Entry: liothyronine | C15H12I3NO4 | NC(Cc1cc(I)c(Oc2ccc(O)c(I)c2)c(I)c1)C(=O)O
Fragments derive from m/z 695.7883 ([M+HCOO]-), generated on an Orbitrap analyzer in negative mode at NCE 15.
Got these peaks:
72.0084 -> 24 | 126.9043 -> 100 | 649.7820 -> 58
